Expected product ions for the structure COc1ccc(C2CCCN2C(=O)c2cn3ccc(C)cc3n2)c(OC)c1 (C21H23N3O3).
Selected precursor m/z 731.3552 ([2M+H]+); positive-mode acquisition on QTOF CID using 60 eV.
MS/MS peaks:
{159.056, 100} {191.109, 8} {228.112, 47}
CCS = 261.8
